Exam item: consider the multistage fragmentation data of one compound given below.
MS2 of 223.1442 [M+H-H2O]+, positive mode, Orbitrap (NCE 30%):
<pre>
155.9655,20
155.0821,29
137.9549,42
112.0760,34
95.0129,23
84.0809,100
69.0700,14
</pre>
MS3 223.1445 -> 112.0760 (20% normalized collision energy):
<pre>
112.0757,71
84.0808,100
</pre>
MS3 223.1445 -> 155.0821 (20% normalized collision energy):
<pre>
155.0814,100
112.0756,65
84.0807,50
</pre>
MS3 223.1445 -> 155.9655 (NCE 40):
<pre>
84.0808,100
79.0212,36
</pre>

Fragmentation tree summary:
C12H19N2O2+ -(C6H9NO)-> C6H10NO+
C12H19N2O2+ -(C5H8)-> C7H11N2O2+
Predicted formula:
C12H20N2O3
SMILES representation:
O=C(O)C1CCCN(C(=O)NC2CCCC2)C1
